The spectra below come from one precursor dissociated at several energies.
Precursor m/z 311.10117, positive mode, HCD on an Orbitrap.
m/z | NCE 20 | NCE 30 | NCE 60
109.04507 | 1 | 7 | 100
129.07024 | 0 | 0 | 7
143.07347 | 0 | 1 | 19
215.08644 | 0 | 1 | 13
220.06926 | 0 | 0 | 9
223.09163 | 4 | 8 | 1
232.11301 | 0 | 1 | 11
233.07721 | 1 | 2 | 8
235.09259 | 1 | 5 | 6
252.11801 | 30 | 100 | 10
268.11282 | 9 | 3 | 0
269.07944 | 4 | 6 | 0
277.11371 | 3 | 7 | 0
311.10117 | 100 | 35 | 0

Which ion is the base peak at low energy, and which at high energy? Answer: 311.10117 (C18H16FN2S+) and 109.04507 (C7H6F+), respectively.
adduct	[M+H]+
fragments	252.11801 C17H15FN+; 232.11301 C17H14N+; 215.08644 C17H11+; 143.07347 C10H9N+; 109.04507 C7H6F+
formula	C18H15FN2S
smiles	Fc1ccc(C2NC(=S)NC3=C2CCc2ccccc23)cc1
